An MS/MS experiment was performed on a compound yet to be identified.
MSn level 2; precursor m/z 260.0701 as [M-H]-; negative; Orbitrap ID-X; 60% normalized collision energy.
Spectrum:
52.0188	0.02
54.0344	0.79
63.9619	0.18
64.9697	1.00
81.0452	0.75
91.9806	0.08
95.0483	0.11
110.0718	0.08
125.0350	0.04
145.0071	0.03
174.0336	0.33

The [M-H]- assignment implies a neutral mass of 260.0701 + 1.0073 = 261.0774 Da.
5 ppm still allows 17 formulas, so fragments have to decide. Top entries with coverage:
C10H8FN7O -0.2 ppm, 61%
C9H15N3O4S -3.6 ppm, 100%
C8H18F2NO2PS +3.8 ppm, 61%
C7H9F2N7O2 -4.6 ppm, 62%
C9H12FN3O5 +4.9 ppm, 52%
m/z 64.9697 fits HO2S- from C9H15N3O4S but has no sub-formula in C7H9F2N7O2.
In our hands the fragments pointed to C9H15N3O4S: -3.6 ppm, RDBE 4.
Key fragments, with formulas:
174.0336 C5H8N3O2S-, loss of C4H6O2
81.0452 C4H5N2-, loss of C5H9NO4S
64.9697 HO2S-, loss of C9H13N3O2
63.9619 O2S-, loss of C9H14N3O2
54.0344 C3H4N-, loss of C6H10N2O4S
Output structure CN(C(C)(C)C(=O)O)S(=O)(=O)c1ccnn1C, formula C9H15N3O4S.
